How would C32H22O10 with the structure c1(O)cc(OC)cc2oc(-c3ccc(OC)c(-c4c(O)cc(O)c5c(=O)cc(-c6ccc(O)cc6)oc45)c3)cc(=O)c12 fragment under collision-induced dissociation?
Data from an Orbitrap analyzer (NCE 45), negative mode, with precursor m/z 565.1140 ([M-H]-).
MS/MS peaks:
151.004 23
374.042 27
388.058 18
389.066 35
401.030 8
415.045 12
517.055 7
518.063 14
519.070 9
533.086 100
